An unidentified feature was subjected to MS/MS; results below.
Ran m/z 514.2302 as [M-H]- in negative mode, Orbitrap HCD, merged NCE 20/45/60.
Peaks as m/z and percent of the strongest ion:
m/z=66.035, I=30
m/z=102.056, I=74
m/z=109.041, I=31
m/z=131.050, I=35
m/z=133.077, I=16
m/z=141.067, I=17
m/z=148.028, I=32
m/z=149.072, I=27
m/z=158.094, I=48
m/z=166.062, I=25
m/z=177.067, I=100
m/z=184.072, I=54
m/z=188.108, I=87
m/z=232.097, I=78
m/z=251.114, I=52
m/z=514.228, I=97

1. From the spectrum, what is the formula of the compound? C25H33N5O7
2. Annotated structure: CCC(NC(=O)CC(NC(=O)C(CO)NC(=O)C(CC)NC(=O)c1ccc[nH]1)c1ccccc1)C(=O)O
3. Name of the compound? Asterinin D
4. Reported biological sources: Aster tataricus
